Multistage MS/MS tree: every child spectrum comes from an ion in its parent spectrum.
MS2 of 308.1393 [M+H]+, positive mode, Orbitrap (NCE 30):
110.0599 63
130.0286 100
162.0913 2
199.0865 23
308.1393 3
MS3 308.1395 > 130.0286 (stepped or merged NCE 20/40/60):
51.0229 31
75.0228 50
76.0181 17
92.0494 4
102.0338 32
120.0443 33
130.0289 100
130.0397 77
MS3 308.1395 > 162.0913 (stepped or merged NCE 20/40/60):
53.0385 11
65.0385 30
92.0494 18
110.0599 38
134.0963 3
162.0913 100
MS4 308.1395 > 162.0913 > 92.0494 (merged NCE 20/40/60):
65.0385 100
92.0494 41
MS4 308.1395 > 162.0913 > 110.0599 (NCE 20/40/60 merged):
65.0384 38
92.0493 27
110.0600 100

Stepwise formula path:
C18H18N3O2+ -(C10H14N2O)-> C8H4NO+
C18H18N3O2+ -(C8H6N2O)-> C10H12NO+ -(C4H6O)-> C6H6N+
C18H18N3O2+ -(C8H6N2O)-> C10H12NO+ -(C4H4)-> C6H8NO+
Which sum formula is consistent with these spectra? C18H17N3O2. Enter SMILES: Cc1cccc(OC2CCN(C(=O)c3ccc(C#N)cc3)C2)n1.
